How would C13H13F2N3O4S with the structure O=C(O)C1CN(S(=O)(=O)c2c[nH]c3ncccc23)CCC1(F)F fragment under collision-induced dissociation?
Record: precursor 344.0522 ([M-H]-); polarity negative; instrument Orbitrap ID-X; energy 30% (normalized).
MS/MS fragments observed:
strong (>30%): 280.0555
medium (5-30%): 179.9993 196.0873 300.0619
weak (<5%): 117.0454 181.0072 208.0180 260.0493
